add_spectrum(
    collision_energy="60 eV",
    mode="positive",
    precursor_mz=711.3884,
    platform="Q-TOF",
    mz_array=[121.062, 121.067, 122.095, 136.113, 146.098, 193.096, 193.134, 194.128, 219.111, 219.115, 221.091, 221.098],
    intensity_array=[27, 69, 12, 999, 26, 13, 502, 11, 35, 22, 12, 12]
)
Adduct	[2M+H]+
Formula	C20H25N3O3
Smiles	COc1cccc(CNC(=O)NCC(=O)Nc2c(C)cc(C)cc2C)c1
